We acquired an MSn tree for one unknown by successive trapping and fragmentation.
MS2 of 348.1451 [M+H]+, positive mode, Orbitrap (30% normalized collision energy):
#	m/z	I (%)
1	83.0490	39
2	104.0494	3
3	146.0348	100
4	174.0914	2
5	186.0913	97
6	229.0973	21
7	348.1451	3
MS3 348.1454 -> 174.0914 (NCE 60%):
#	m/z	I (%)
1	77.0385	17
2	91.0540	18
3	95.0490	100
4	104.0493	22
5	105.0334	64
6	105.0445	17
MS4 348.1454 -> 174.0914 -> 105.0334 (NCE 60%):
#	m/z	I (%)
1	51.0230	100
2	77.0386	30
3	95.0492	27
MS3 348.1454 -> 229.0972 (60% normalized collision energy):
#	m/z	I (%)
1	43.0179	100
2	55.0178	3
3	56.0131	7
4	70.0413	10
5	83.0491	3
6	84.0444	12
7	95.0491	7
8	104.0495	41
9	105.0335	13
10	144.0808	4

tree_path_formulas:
C19H18N5O2+ -(C8H6N4O)-> C11H12NO+
C19H18N5O2+ -(C6H5N3)-> C13H13N2O2+
1. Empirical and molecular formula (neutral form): C19H17N5O2
2. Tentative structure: Cc1oc(-c2ccccc2)nc1CCNC(=O)c1cnn2ccncc12
